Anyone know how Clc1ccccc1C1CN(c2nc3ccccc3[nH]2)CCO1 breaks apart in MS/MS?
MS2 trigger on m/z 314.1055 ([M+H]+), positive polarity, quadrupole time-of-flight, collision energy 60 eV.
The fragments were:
strong (>30%): 92.0501 118.0530 [C7H6N2+] 119.0606 [C7H7N2+] 133.0637 [C9H9O+] 234.1028 [C15H12N3+]
medium (5-30%): 105.0453 116.0514 [C8H6N+] 125.0158 [C7H6Cl+] 131.0611 [C8H7N2+] 144.0569 160.0873 [C9H10N3+] 206.0843 207.0916 232.0878 [C15H10N3+] 233.0954
